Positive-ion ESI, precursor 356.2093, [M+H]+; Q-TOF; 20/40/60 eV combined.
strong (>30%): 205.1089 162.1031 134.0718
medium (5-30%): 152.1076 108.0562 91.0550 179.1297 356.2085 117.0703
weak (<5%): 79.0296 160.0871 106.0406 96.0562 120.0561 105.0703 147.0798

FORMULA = C19H25N5O2
SMILES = C1CCN(c2ncccn2)CC1NC(=O)NC(CO)Cc1ccccc1
NAME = 3-(1-hydroxy-3-phenylpropan-2-yl)-1-[1-(pyrimidin-2-yl)piperidin-3-yl]urea
